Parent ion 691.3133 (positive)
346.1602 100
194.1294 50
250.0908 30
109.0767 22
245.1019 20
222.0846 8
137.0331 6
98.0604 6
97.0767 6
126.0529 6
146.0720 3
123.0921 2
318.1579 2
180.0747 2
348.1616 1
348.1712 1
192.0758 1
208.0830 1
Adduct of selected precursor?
[2M+H]+
Molecular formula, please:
C13H18F3N7O
Identify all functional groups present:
tertiary amine; morpholine; pyrazole; trifluoromethyl
2D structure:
Cc1n[nH]c(C)c1C1COCCN1Cc1nnnn1CC(F)(F)F
Which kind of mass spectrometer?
Bruker timsTOF Pro 2
CE:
40 eV
Collision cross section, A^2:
243.1
